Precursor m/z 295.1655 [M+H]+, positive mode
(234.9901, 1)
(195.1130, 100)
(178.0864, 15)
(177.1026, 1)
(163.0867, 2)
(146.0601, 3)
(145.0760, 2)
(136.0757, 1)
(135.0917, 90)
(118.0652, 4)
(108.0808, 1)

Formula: C15H22N2O4
Neutral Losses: C5H8O2 (a Boc group, as isobutene + CO2) to 195.1130
Smiles: COC(=O)C(Cc1cccc(N)c1)NC(=O)OC(C)(C)C
Name: Methyl 3-(3-aminophenyl)-2-((tert-butoxycarbonyl)amino)propanoate
Instrument: Orbitrap ID-X
Collision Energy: 20% (normalized)
